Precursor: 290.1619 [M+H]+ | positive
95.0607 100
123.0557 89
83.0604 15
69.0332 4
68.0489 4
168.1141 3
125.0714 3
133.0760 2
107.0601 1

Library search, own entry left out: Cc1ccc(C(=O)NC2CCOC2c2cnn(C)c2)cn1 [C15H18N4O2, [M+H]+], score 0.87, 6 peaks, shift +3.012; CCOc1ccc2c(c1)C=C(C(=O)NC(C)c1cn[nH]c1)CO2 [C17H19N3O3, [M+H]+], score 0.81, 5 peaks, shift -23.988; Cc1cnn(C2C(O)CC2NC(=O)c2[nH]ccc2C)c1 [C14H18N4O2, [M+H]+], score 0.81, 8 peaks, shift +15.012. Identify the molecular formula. C14H19N5O2. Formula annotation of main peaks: 123.0557 C6H7N2O+; 95.0607 C5H7N2+; 83.0604 C4H7N2+; 69.0332 C4H5O+; 68.0489 C4H6N+. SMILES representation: Cc1cnn(C2C(O)CC2NC(=O)Cc2nc[nH]c2C)c1. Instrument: Bruker timsTOF Pro 2. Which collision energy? 40 eV. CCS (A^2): 175.0.
